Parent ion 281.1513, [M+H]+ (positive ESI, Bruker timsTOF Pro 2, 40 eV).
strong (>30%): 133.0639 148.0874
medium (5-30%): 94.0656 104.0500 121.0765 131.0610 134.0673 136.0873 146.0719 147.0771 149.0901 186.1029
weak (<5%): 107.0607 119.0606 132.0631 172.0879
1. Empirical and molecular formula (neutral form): C15H16N6
2. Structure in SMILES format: Cc1ccnc(N2CCCC2c2ccc(N)nn2)c1C#N
